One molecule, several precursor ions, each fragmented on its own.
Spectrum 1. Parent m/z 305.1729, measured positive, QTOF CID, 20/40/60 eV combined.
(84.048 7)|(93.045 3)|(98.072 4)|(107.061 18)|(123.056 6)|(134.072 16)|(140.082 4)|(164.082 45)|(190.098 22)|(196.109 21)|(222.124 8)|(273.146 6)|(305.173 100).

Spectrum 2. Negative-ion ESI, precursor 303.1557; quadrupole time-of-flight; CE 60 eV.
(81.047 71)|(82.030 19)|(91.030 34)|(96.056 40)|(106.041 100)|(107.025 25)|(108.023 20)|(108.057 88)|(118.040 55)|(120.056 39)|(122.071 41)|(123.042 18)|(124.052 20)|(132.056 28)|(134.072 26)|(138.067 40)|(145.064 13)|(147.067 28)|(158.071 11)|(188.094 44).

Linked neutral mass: 304.1656 from 305.1729 as [M+H]+, 304.1630 from 303.1557 as [M-H]-
Formula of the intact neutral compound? C14H20N6O2. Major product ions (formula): from the [M-H]- precursor, 122.071 C6H8N3-, 118.040 C6H4N3-, 108.057 C5H6N3-, 106.041 C5H4N3-, 81.047 C4H5N2-. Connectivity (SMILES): COc1cc(C)nc(N2CC(OC)CC2c2nc(C)n[nH]2)n1.
